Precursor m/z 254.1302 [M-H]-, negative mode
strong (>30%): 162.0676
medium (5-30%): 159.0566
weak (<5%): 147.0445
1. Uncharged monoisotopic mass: 255.1372
2. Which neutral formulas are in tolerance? C15H17N3O (+1.2 ppm), C10H17F4N3 (+6.3 ppm), C10H23FNO3P (-9.7 ppm); 11 CHNOPSFCl formulas within 10 ppm
3. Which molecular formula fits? C15H17N3O
4. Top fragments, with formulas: 162.0676 C8H8N3O-, 147.0445 C7H5N3O-
5. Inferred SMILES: Cc1ccc(C(=O)Nc2[nH]nc(C3CC3)c2C)cc1
6. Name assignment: N-(3-cyclopropyl-4-methyl-1H-pyrazol-5-yl)-4-methylbenzamide
7. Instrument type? Bruker timsTOF Pro 2
8. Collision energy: 40 eV
9. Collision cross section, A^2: 166.5
